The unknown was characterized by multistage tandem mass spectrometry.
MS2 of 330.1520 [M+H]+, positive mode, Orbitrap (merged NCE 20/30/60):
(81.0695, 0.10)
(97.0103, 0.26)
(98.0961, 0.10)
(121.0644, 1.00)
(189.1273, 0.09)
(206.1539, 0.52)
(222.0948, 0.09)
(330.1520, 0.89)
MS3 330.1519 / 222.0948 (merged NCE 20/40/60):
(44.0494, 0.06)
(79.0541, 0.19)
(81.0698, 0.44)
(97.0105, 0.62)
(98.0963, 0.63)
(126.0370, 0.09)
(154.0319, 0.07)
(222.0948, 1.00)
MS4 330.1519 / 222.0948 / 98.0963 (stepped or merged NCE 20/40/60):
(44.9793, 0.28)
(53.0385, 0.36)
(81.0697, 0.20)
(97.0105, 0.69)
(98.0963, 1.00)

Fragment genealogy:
C19H24NO2S+, minus C7H8O gives C12H16NOS+, minus C6H4OS gives C6H12N+
Q: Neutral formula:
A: C19H23NO2S
Q: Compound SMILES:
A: COc1ccc(C2CCCCN(C(=O)Cc3ccsc3)C2)cc1
